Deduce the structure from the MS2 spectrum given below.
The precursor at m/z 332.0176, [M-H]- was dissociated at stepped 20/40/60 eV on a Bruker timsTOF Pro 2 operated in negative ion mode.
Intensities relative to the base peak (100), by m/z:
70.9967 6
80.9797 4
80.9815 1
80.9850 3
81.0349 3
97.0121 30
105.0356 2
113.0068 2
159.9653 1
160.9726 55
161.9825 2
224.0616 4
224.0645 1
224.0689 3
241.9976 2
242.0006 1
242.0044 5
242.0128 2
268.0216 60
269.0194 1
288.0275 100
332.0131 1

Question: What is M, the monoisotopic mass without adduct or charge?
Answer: 333.0253
Question: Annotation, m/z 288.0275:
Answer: C10H11FN3O2S2-
Question: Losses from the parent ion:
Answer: CO2 (carbon dioxide) to 288.0275
Question: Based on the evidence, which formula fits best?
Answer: C11H12FN3O4S2
Question: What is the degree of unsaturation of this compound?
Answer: 7
Question: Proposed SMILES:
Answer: Cc1cc(S(=O)(=O)Nc2cnn(CCF)c2)sc1C(=O)O
